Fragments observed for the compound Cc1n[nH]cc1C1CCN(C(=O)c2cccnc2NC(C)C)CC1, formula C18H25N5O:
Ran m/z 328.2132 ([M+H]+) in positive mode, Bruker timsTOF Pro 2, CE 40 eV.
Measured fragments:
m/z (Th): 84.0809 93.0449 121.0400 123.0557 145.0765 163.0871 166.1342
intensity: 0.02 0.09 0.44 0.04 1.00 0.58 0.07
Collision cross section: 187.1
